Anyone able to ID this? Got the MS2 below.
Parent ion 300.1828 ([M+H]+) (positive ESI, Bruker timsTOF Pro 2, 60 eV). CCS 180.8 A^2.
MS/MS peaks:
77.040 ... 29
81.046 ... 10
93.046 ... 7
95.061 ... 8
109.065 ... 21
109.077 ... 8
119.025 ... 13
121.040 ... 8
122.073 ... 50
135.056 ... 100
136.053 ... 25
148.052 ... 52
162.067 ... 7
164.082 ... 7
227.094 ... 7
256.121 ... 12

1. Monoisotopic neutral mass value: 299.1746
2. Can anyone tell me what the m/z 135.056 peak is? C7H7N2O+
3. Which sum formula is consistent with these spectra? C16H21N5O
4. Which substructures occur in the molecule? amide, aniline nitrogen, pyridine, pyrazole
5. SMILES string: CCN(CC)c1ccc(NC(=O)c2cc(C3CC3)[nH]n2)cn1
6. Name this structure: 5-cyclopropyl-N-[6-(diethylamino)pyridin-3-yl]-1H-pyrazole-3-carboxamide
